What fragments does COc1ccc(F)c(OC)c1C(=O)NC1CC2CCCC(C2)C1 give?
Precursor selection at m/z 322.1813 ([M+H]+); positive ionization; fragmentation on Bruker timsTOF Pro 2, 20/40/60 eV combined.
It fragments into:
strong (>30%): 168.023 183.046 [C9H8FO3+] 322.182 [C18H25FNO3+]
medium (5-30%): 81.070 [C6H9+] 125.004 140.027 [C7H5FO2+] 200.072 [C9H11FNO3+]
weak (<5%): 79.055 [C6H7+]
CCS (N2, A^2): 176.7
